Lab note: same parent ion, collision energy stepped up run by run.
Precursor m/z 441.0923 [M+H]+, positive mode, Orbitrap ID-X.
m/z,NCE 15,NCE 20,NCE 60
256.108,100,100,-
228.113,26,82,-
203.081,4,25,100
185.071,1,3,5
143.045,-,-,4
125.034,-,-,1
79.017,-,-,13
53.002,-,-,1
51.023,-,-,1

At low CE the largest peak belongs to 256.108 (C14H14N3O2+); by high CE, 203.081 (C11H11N2O2+) is largest.
Question: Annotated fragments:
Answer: 256.108 C14H14N3O2+, 228.113 C13H14N3O+, 203.081 C11H11N2O2+
Question: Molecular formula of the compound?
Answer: C21H21BrN4O2
Question: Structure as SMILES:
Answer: Cc1cc(Br)ccc1NC(=O)CN(C)C(=O)c1cc(Cc2ccccc2)[nH]n1
